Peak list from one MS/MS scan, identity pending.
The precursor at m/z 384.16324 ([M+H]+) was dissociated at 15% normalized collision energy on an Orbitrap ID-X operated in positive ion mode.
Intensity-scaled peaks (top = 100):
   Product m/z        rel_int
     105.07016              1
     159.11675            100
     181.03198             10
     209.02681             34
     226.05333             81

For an [M+H]+ ion, the uncharged species has mass 384.16324 - 1.0073 = 383.1560 Da.
5 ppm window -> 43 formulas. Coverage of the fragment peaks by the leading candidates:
C20H19F2N5O +0.5 ppm, 100%
C15H25N7OS2 -0.6 ppm, 100%
C22H25NO3S +1.2 ppm, 100%
C14H21N7O6 +1.6 ppm, 100%
C23H18FN5 +3.5 ppm, 100%
No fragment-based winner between C22H25NO3S and C14H21N7O6; C22H25NO3S is assigned (+1.2 ppm, RDBE 11).
Fragments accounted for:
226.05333 C10H12NO3S+, loss of C12H14
209.02681 C10H9O3S+, loss of C12H17N
181.03198 C9H9O2S+, loss of C13H17NO
159.11675 C12H15+, loss of C10H11NO3S
Structural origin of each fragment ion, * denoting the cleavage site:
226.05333 *NC(=O)C1CCS(=O)(=O)c2ccccc21
209.02681 *C(=O)C1CCS(=O)(=O)c2ccccc21
181.03198 *C1CCS(=O)(=O)c2ccccc21
159.11675 *C1(c2cccc(C)c2)CCCC1
It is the C22H25NO3S compound drawn as Cc1cccc(C2(NC(=O)C3CCS(=O)(=O)c4ccccc43)CCCC2)c1.
